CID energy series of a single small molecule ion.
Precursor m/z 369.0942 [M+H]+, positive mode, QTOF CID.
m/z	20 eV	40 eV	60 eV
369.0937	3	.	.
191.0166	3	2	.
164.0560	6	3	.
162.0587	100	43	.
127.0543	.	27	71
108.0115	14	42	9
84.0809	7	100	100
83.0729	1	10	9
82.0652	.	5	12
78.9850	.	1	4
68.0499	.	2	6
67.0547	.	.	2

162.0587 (C6H12NO2S+) rules the low-energy spectrum, and 84.0809 (C5H10N+) rules the high-energy one.
Q: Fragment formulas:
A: 162.0587 C6H12NO2S+, 127.0543 C10H7+, 108.0115 C2H6NO2S+, 84.0809 C5H10N+, 83.0729 C5H9N+, 82.0652 C5H8N+
Q: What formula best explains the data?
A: C16H20N2O4S2
Q: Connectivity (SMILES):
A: CS(=O)(=O)N1CCC(NS(=O)(=O)c2ccc3ccccc3c2)CC1
